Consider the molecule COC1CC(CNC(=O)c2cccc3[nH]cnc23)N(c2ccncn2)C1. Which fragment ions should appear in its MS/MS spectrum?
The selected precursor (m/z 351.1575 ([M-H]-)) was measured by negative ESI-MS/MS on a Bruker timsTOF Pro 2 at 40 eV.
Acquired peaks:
[351.160,26%];
[319.131,34%];
[224.084,44%];
[198.067,10%];
[186.067,63%];
[173.060,15%];
[160.052,100%];
[142.041,18%];
[120.057,22%];
[117.046,43%];
[116.038,9%];
[94.042,87%]
